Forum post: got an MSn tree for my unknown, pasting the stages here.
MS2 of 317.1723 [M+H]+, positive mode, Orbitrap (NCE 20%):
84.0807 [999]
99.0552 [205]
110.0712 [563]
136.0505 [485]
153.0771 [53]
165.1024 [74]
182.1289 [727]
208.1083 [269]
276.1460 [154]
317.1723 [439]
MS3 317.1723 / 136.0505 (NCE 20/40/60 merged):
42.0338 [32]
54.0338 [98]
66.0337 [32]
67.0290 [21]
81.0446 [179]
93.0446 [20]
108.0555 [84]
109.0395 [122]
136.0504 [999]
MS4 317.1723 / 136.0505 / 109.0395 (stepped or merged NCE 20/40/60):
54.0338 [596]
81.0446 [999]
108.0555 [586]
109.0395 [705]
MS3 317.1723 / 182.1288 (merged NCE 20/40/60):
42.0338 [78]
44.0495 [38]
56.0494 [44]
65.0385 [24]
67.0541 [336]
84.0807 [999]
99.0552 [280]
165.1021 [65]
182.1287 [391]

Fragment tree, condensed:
C15H21N6O2+, minus C9H15N3O gives C6H6N3O+, minus CHN gives C5H5N2O+
C15H21N6O2+, minus C6H5N3O gives C9H16N3O+
- MolecularFormula: C15H20N6O2
- Which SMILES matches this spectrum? Cc1ncc(NC(=O)NC2CCCC2Oc2cnn(C)c2)cn1
